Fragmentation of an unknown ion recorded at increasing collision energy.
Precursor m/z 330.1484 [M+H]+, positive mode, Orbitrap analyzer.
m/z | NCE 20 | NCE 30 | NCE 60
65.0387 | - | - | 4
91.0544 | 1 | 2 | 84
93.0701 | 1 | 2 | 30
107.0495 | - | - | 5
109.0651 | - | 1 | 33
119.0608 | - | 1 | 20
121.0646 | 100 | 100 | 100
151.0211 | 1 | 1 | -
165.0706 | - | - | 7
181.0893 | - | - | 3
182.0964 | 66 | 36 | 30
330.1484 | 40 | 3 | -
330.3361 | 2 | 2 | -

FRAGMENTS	182.0964 C13H12N+; 121.0646 C8H9O+; 109.0651 C7H9O+; 93.0701 C7H9+; 91.0544 C7H7+
FORMULA	C22H19NO2
SMILES	COc1ccccc1CC(=O)Nc1ccc2c(c1)Cc1ccccc1-2
